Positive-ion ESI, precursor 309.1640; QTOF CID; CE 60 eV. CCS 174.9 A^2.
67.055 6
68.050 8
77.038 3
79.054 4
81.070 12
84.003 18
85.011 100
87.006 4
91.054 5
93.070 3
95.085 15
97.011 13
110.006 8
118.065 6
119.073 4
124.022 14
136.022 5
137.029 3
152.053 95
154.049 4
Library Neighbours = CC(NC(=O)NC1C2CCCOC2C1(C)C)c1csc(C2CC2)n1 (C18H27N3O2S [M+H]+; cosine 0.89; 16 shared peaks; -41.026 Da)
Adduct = [M+H]+
Neutral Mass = 308.1558
Candidate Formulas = C14H18F2N6 (+2.0 ppm), C14H29O3PS (-2.5 ppm), C16H24N2O2S (+2.8 ppm), C15H26ClFO3 (+4.1 ppm), C8H21ClN10O (-6.8 ppm); 26 CHNOPSFCl formulas within 10 ppm
Formula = C16H24N2O2S
Smiles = CC(NC(=O)CC1(O)CCCCC1)c1csc(C2CC2)n1
